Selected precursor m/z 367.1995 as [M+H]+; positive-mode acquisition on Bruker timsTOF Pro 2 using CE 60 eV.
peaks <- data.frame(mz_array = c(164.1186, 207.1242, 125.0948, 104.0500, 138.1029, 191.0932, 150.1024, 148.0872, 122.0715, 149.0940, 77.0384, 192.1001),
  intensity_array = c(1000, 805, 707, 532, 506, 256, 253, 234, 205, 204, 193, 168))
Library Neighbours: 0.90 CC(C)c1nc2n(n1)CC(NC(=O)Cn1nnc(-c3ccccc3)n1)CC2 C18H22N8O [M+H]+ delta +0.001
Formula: C18H22N8O
Fragments: 207.1242 C10H15N4O+; 191.0932 C9H11N4O+; 164.1186 C9H14N3+; 150.1024 C8H12N3+; 148.0872 C8H10N3+; 138.1029 C7H12N3+; 122.0715 C6H8N3+; 77.0384 C6H5+
Smiles: CC(C)c1nnc2n1CC(NC(=O)Cn1nnc(-c3ccccc3)n1)CC2
